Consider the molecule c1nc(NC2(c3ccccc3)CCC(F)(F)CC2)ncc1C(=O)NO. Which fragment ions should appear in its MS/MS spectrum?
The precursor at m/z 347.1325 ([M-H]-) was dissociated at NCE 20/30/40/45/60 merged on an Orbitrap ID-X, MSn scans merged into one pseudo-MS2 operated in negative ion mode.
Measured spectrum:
> 30 %: 94.0410 [C4H4N3-] 65.0144 | 5–30 %: 347.1310 [C17H17F2N4O2-] 152.0339 [C5H4N4O2-] 135.0312 [C5H3N4O-] 122.0359 [C5H4N3O-] 121.0281 [C5H3N3O-] 108.0441 [C4H4N4-] 108.0203 [C4H2N3O-] 93.0332 [C4H3N3-] 92.0253 [C4H2N3-] 64.0066 57.9931 [CNO2-] 50.0034 41.0143 | ≤ 5 %: 90.0097 [C4N3-]
